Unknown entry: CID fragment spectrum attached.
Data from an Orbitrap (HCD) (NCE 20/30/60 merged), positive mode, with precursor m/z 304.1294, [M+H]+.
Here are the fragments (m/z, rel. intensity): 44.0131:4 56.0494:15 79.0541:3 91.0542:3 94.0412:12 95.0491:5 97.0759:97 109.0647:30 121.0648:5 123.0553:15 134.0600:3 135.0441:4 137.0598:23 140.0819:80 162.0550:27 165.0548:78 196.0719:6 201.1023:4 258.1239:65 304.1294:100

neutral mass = 303.1219
precursor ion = C15H18N3O4+
fragments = 258.1239 C14H16N3O2+, 165.0548 C9H9O3+, 140.0819 C6H10N3O+, 109.0647 C7H9O+, 97.0759 C5H9N2+
neutral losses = CH2O2 (formic acid (or H2O + CO)) to 258.1239
formula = C15H17N3O4
rdbe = 9
smiles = COc1ccc(C(NC(=O)c2cc(C)nn2C)C(=O)O)cc1
